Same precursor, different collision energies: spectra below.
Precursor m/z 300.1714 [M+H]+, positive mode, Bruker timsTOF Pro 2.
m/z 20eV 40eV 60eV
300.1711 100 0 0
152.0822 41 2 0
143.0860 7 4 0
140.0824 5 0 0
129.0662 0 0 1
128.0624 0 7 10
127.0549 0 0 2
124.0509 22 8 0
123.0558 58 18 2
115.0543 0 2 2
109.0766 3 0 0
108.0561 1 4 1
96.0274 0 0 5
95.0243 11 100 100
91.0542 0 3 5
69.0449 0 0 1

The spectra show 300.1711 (C17H22N3O2+) as the strongest signal at low energy, with 95.0243 (C4H3N2O+) taking its place at high energy.
1. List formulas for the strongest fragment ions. 152.0822 C7H10N3O+, 124.0509 C5H6N3O+, 123.0558 C6H7N2O+, 95.0243 C4H3N2O+
2. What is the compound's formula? C17H21N3O2
3. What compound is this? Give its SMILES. CCn1nccc1C(=O)NCC1CCOC1c1ccccc1
4. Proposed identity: 1-ethyl-N-{[(2S,3R)-2-phenyloxolan-3-yl]methyl}-1H-pyrazole-5-carboxamide
